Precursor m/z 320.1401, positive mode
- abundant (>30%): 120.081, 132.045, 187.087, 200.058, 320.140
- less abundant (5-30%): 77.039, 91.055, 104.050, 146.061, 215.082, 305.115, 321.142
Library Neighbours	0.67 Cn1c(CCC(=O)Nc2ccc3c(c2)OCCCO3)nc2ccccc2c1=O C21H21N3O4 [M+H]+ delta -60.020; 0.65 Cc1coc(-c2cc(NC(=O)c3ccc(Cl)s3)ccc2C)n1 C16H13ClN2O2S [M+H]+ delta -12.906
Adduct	[M+H-CH3OH]+
Candidate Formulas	C9H24ClF2N7O3 (-1.9 ppm), C20H21N3O3 (+2.1 ppm), C16H27ClFNO4 (-6.3 ppm); 51 CHNOPSFCl formulas within 10 ppm
Formula	C20H21N3O3
Fragments	305.115 C18H15N3O2+, 200.058 C11H8N2O2+, 187.087 C11H11N2O+, 132.045 C8H6NO+, 120.081 C8H10N+
Diagnostic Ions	91.055 = benzyl/tropylium; 77.039 = phenyl
Smiles	COCc1cccc(NC(=O)c2cn(C)nc2-c2ccccc2OC)c1
Instrument	Bruker timsTOF Pro 2
Collision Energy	20/40/60 eV combined
Ccs	174.1
